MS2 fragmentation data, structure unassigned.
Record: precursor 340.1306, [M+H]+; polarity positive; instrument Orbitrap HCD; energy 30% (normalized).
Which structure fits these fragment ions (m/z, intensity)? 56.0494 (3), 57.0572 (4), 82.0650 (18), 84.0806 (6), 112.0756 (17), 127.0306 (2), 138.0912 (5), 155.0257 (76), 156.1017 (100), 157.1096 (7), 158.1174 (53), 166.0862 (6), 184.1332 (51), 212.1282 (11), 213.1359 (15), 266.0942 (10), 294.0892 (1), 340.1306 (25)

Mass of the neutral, [M+H]+ basis: 340.1306 - 1.0073 = 339.1233 Da
Even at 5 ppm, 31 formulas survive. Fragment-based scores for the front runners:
C16H22NO5P -0.7 ppm, 100%
C17H22ClNO4 -1.2 ppm, 100%
C11H23ClN5O3P +1.8 ppm, 100%
C10H19ClFN7O3 +3.3 ppm, 100%
Same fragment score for C17H22ClNO4 and C16H22NO5P; reported formula C17H22ClNO4 (error -1.2 ppm, RDBE 7).
Product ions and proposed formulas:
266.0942 C14H17ClNO2+, loss of C3H6O2 (methyl acetate or propionic acid)
213.1359 C11H19NO3+, loss of C6H4ClO
212.1282 C11H18NO3+, loss of C6H5ClO
184.1332 C10H18NO2+, loss of C7H5ClO2
158.1174 C8H16NO2+, loss of C9H7ClO2
156.1017 C8H14NO2+, loss of C9H9ClO2
155.0257 C8H8ClO+, loss of C9H15NO3
112.0756 C6H10NO+, loss of C11H13ClO3
82.0650 C5H8N+, loss of C12H15ClO4
Substructures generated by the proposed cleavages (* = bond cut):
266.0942 *C1CCN(C(=O)C(C)Oc2cccc(Cl)c2)CC1
213.1359 *C(C)C(=O)N1CCC(C(=O)OCC)CC1
212.1282 *C(C)C(=O)N1CCC(C(=O)OCC)CC1
158.1174 *N1CCC(C(=O)OCC)CC1
So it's CCOC(=O)C1CCN(C(=O)C(C)Oc2cccc(Cl)c2)CC1, which fits C17H22ClNO4.
